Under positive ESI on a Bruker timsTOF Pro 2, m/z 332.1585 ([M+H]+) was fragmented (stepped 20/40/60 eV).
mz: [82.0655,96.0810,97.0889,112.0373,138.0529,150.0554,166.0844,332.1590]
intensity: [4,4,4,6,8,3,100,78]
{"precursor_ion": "C15H21F3N3O2+", "formula": "C15H20F3N3O2", "rdbe": "6", "smiles": "CN1CC(NC(=O)c2coc(C3CCC3)n2)CCC1C(F)(F)F"}
